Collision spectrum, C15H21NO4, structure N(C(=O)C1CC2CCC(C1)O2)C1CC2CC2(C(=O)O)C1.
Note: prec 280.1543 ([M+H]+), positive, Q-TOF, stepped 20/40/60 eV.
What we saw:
Tall (>30%)	280.1543; 262.1442; 93.0700
Medium (5-30%)	139.0758; 111.0805; 95.0856; 91.0542; 77.0385
Ion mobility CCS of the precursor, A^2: 162.2
